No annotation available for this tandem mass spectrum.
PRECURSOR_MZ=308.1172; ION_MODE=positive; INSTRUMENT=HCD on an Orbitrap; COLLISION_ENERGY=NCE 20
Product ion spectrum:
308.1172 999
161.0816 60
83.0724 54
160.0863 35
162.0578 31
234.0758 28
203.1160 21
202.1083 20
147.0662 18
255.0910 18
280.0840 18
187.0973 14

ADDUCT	[M+H]+
FORMULA	C13H17N5O2S
SMILES	N#Cc1nccnc1N1CCCN(S(=O)(=O)C2CC2)CC1
